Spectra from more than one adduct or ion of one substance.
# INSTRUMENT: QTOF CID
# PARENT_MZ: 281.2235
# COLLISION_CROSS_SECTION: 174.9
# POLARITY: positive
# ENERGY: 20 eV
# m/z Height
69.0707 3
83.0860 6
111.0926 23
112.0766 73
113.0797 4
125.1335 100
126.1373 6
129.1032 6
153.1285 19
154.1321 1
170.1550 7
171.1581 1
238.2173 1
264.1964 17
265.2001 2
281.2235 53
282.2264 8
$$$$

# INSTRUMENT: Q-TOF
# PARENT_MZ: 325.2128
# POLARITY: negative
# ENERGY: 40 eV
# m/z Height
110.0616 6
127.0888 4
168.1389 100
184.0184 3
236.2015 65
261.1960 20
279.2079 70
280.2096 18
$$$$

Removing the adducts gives 280.2162 from 281.2235 as [M+H]+; 280.2146 from 325.2128 as [M+HCOO]-.
Formula	C16H28N2O2
Fragments	from the [M+HCOO]- precursor, 279.2079 C16H27N2O2-, 261.1960 C16H25N2O-, 236.2015 C15H26NO-, 168.1389 C10H18NO-, 110.0616 C6H8NO-
Smiles	CC1CC(C(=O)NCC2(CC(N)=O)CC2)CC(C)(C)C1
